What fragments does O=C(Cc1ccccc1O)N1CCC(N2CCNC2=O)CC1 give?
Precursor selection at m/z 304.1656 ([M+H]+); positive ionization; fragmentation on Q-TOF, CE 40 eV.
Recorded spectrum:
30-100%: m/z 107.050 [C7H7O+] 84.081 [C5H10N+] 170.129 [C8H16N3O+]
5-30%: m/z 153.103 [C8H13N2O+] 125.072 [C6H9N2O+] 77.039 [C6H5+] 79.054 [C6H7+] 87.056 [C3H7N2O+]
0-5%: m/z 200.107 [C13H14NO+]
CCS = 166.9
